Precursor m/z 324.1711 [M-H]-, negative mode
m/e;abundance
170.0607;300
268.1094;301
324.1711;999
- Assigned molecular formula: C19H23N3O2
- Give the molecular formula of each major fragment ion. 268.1094 C15H14N3O2-, 170.0607 C11H8NO-
- Enter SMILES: c1ccccc1-c1ccc(C(=O)NCCN(CC)C2CC2)c(=O)[nH]1
- Instrument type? Orbitrap ID-X
- Collision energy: NCE 20/45/60 merged
